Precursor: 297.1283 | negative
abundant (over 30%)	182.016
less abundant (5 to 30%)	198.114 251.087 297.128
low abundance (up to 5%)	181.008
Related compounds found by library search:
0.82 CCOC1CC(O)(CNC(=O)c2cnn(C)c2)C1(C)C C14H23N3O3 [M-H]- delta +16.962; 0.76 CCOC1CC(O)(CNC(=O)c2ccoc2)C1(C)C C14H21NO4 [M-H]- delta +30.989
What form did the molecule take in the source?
[M-H]-
Neutral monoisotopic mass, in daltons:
298.1351
Candidate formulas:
C14H22N2O3S (+1.6 ppm), C11H23FN2O4S (-2.3 ppm), C11H21ClF2N4O (-5.4 ppm); 32 CHNOPSFCl formulas within 10 ppm
Anyone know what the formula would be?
C14H22N2O3S
Annotate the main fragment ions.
251.087 C12H15N2O2S-; 198.114 C10H16NO3-; 182.016 C7H6N2O2S-; 181.008 C7H5N2O2S-
Structure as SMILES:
n1scc(C(=O)NCC2(O)CC(OCC)C2(C)C)c1C
Which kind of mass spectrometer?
Bruker timsTOF Pro 2
CE:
20 eV
CCS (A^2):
174.3
